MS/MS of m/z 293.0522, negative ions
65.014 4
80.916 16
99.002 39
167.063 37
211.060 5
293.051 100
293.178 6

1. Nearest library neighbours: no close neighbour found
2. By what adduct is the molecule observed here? [M-H]-
3. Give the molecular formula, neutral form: C14H15ClN2OS
4. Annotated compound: 4-CMTB
5. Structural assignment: CC(C)C(C(=O)Nc1nccs1)c1ccc(Cl)cc1
6. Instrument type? Orbitrap ID-X
7. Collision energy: stepped or merged NCE 20/30/60
